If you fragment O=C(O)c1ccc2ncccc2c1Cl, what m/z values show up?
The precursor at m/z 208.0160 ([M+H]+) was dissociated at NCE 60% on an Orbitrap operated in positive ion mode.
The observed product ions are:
+++ (> 30 %): m/z 128.0493 [C9H6N+]; 129.0571 [C9H7N+]; 164.0262 [C9H7ClN+]
++ (5–30 %): m/z 91.0540; 95.0489; 101.0384; 102.0462; 119.0490; 162.0106 [C9H5ClN+]; 208.0164 [C10H7ClNO2+]
